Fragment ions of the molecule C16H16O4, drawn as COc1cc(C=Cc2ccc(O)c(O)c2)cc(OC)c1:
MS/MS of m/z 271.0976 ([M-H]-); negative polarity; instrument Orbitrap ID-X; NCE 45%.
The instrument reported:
strong (>30%): 255.0652 [C15H11O4-] 240.0419 [C14H8O4-]
medium (5-30%): 241.0496 [C14H9O4-] 213.0550 [C13H9O3-] 199.0394 197.0600 [C13H9O2-]
weak (<5%): 271.0963 [C16H15O4-] 256.0733 [C15H12O4-] 212.0472 [C13H8O3-]
